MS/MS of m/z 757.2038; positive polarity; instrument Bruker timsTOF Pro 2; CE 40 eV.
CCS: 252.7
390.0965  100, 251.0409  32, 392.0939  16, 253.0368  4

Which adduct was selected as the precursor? [2M+Na]+. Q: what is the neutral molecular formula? C18H22FNO2S2. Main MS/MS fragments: 390.0965 C18H22FNNaO2S2+.
